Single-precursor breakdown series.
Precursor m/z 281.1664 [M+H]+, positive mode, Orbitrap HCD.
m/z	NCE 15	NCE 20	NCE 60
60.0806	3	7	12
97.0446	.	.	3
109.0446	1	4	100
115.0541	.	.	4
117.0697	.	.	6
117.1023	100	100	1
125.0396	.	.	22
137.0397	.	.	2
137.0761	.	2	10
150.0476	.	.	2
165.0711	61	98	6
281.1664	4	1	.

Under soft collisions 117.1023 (C5H13N2O+) leads; under hard collisions 109.0446 (C7H6F+) leads.
1. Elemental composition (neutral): C15H21FN2O2
2. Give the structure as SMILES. CC(C)NC(=O)CNC1CCCOc2ccc(F)cc21
